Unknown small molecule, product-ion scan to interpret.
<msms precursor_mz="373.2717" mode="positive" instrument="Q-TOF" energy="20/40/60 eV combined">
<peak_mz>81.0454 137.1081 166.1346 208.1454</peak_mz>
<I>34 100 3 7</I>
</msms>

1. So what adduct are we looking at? [M+H]+
2. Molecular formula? C20H32N6O
3. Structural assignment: Cc1nn(C)c(C)c1C1C(CNCc2cnn(CC(C)C)c2)CC(=O)N1C
